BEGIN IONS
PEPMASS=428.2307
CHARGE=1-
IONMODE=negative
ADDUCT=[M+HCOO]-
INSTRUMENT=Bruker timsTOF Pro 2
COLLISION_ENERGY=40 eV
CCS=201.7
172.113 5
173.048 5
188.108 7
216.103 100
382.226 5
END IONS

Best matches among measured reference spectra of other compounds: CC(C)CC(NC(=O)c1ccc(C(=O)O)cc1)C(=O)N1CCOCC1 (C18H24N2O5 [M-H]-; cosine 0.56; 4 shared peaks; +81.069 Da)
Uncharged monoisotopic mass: 383.2321
Formulas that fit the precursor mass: C21H29N5O2 (+1.0 ppm), C16H32F3N5S (-1.4 ppm), C18H33ClF3N3 (+2.6 ppm), C16H27F2N9 (-8.5 ppm); 34 CHNOPSFCl formulas within 10 ppm
Based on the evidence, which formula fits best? C21H29N5O2
Formula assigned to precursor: C22H30N5O4-
Can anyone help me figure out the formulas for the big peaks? 382.226 C21H28N5O2-; 216.103 C13H14NO2-; 188.108 C12H14NO-; 172.113 C12H14N-
Neutral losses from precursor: CH2O2 (formic acid from the adduct) to 382.226
Substructures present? amide, benzene ring, piperidine
Give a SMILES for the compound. C1CC(Cn2ccnn2)CCN1C(=O)C(NC(=O)CC(C)C)c1ccccc1
